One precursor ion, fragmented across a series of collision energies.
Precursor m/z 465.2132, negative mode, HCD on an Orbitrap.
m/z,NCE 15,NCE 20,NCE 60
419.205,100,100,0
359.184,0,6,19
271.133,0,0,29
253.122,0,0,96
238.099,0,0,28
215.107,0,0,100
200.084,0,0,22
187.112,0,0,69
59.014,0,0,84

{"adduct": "[M+HCOO]-", "fragments": "359.184 C21H27O5-; 271.133 C17H19O3-; 253.122 C17H17O2-; 238.099 C16H14O2-; 215.107 C14H15O2-; 200.084 C13H12O2-; 187.112 C13H15O-; 59.014 C2H3O2-", "formula": "C23H32O7", "class": "Lipids and lipid-like molecules > Prenol lipids > Diterpenoids", "smiles": "COC(=O)C1(C)CCC(O)C2(C)c3c(O)cc(C(C)C)cc3C(O)C(OC(C)=O)C12", "name": "Methyl 6-(acetyloxy)-1,7,11-trihydroxyabieta-8(14),9(11),12-trien-18-oate"}
